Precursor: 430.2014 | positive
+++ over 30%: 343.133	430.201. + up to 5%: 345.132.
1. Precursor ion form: [M+H]+
2. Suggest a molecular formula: C22H28ClN5O2
3. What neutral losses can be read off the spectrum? C4H9NO (morpholine) to 343.133
4. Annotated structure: O=C(NC1CCCC1)c1ccc(NCC(c2ccccc2Cl)N2CCOCC2)nn1
5. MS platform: Bruker timsTOF Pro 2
6. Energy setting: 20 eV
7. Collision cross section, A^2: 206.6
